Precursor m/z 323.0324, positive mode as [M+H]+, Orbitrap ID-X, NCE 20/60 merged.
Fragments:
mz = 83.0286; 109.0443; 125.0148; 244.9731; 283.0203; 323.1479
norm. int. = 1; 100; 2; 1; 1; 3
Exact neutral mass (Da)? 322.0246
What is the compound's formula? C14H11FN2O2S2
Note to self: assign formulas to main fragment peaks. 109.0443 C7H6F+
Do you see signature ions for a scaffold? 109.0443 = fluorobenzyl
Functional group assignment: aniline nitrogen; sulfonamide; thioether; benzene ring; aryl fluoride
In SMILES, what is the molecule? O=S1(=O)N=C(SCc2ccc(F)cc2)Nc2ccccc21
